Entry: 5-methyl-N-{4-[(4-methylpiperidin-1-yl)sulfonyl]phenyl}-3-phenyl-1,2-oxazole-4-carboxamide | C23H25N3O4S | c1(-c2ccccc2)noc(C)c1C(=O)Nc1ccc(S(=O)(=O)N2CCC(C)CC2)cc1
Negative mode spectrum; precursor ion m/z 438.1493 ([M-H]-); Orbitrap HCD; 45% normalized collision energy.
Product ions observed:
82.029	32	C4H4NO-
107.037	12
116.050	20	C8H6N-
122.024	6
155.004	76	C6H5NO2S-
158.060	67
184.039	5
202.050	7
253.101	100	C12H17N2O2S-
276.089	31	C17H12N2O2-
279.079	9
438.149	12	C23H24N3O4S-
